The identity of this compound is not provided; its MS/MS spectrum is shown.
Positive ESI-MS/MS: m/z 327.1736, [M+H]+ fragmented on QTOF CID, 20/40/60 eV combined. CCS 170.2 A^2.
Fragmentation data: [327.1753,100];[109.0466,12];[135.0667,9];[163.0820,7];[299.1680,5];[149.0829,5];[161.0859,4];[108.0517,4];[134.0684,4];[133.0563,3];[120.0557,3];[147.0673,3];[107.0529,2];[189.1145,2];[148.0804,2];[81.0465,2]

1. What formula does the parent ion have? C17H20FN6+
2. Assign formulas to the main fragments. 163.0820 C10H10FN+, 109.0466 C7H6F+
3. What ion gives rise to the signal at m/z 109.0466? C7H6F+
4. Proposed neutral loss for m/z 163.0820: C7H10N5
5. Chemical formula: C17H19FN6
6. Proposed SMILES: c12ncnc(N3CCCCC3Cc3ccccc3F)c1nnn2C
